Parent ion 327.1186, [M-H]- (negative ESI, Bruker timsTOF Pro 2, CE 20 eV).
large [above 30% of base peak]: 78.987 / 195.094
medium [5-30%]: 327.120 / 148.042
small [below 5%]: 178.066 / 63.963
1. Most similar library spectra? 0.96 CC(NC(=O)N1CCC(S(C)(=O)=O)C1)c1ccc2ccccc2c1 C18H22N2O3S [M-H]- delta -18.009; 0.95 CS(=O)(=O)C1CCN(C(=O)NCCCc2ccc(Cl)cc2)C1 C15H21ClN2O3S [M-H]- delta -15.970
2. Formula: C15H21FN2O3S
3. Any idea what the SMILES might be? CS(=O)(=O)C1CCN(C(=O)NC(C)c2ccc(C)c(F)c2)C1
